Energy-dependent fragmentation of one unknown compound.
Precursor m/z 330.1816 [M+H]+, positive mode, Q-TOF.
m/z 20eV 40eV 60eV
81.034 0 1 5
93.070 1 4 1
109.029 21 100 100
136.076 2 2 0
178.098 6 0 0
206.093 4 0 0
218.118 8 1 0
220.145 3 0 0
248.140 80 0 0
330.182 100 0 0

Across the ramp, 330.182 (C18H24N3O3+) is the base peak at the low end and 109.029 (C6H5O2+) at the high end.
{"fragments": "248.140 C13H18N3O2+; 109.029 C6H5O2+", "formula": "C18H23N3O3", "smiles": "Cc1ccoc1C(=O)N1CC2CCCC2(c2nc(C(C)C)no2)C1"}
